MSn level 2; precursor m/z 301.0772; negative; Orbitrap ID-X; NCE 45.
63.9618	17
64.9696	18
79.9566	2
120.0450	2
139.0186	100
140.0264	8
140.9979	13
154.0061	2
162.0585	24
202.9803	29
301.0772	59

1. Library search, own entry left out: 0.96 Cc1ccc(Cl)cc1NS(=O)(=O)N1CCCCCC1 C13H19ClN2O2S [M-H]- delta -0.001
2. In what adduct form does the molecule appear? [M-H]-
3. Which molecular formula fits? C13H19ClN2O2S
4. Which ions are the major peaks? 202.9803 C7H6ClNO2S-; 162.0585 C6H12NO2S-; 140.0264 C7H7ClN-; 64.9696 HO2S-; 63.9618 O2S-
5. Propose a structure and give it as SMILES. Cc1ccc(Cl)cc1NS(=O)(=O)N1CCC(C)CC1
